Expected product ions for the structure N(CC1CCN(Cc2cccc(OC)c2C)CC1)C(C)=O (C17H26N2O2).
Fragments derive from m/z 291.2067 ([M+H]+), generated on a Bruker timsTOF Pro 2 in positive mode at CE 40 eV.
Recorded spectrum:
dominant, above 30% of base peak	105.0703 [C8H9+],135.0809 [C9H11O+]
intermediate, 5-30%	77.0387 [C6H5+],79.0542 [C6H7+],103.0546 [C8H7+],107.0861 [C8H11+]
minor, below 5%	91.0546 [C7H7+],96.0814 [C6H10N+]
CCS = 169.8
